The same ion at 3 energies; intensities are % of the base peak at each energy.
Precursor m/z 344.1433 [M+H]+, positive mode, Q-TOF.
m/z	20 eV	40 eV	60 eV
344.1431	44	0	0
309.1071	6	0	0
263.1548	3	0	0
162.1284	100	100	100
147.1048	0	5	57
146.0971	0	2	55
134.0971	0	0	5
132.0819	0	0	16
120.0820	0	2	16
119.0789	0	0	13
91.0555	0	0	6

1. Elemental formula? C18H21N3O2S
2. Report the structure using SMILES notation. CC(C)c1cccc(N(C)CC2=Nc3ccccc3S(=O)(=O)N2)c1
